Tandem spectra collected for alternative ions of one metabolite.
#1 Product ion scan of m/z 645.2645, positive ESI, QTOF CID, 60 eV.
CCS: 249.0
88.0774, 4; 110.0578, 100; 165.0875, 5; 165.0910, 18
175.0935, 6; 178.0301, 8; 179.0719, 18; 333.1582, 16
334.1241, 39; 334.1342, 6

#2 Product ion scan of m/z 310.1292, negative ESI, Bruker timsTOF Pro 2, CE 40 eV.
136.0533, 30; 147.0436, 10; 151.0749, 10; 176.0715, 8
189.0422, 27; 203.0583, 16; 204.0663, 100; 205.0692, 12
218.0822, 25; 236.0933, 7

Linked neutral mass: 311.1376 from 645.2645 as [2M+Na]+, 311.1365 from 310.1292 as [M-H]-
What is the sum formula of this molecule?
C15H21NO6
Which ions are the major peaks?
from the [M-H]- precursor, 218.0822 C12H12NO3-; 204.0663 C11H10NO3-; 151.0749 C9H11O2-; 147.0436 C9H7O2-; 136.0533 C8H8O2-
Report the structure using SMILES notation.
COCCN(CC(=O)O)C(=O)c1cc(OC)c(C)c(OC)c1
Give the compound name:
2-[1-(3,5-dimethoxy-4-methylphenyl)-N-(2-methoxyethyl)formamido]acetic acid
